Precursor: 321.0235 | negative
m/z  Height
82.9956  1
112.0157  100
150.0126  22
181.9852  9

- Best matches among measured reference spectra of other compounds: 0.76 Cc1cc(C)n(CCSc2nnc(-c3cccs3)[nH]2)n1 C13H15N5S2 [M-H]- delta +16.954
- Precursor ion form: [M-H]-
- Possible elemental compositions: C11H10N6O2S2 (+0.3 ppm), C10H10Cl2F2N6 (-1.3 ppm), C13H17Cl2O3P (+4.8 ppm), C13H10F4O3S (+6.5 ppm); 105 CHNOPSFCl formulas within 10 ppm
- Provide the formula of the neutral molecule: C11H10N6O2S2
- What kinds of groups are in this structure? nitro; thioether; thiophene; pyrazole
- Annotated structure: O=[N+]([O-])c1cnn(CCSc2nnc(-c3cccs3)[nH]2)c1
- Substance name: 3-{[2-(4-nitro-1H-pyrazol-1-yl)ethyl]sulfanyl}-5-(thiophen-2-yl)-4H-1,2,4-triazole
- Instrument: Bruker timsTOF Pro 2
- Collision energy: 60 eV
- Collision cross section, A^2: 171.8
